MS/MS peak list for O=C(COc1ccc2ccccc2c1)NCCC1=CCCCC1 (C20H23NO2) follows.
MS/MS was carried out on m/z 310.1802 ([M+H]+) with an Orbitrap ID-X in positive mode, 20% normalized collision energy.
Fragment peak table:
67.0541 (9), 109.1011 (26), 131.0856 (2), 135.0804 (3), 145.0648 (10), 157.0648 (16), 185.0599 (42), 202.0865 (51), 214.0866 (19), 292.1306 (2), 310.1806 (100)
